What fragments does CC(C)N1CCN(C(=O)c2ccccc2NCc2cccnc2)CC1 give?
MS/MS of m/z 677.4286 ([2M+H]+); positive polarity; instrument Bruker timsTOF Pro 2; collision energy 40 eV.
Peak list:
129.1405	4	C7H17N2+
211.0864	29	C13H11N2O+
339.2181	100	C20H27N4O+
Collision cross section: 260.4
